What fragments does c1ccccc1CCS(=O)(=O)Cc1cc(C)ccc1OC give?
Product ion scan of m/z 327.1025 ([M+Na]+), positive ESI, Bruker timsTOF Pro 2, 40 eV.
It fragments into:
105.0685 : 72; 105.0717 : 73; 135.0811 : 100 <C9H11O+>; 193.0269 : 6; 201.1265 : 7
CCS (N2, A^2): 175.4
